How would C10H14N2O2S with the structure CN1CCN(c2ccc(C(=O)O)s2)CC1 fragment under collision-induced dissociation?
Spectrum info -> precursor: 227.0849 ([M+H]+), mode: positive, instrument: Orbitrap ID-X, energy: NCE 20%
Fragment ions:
strong (>30%): 227.0850
medium (5-30%): 58.0650 99.0916 183.0952
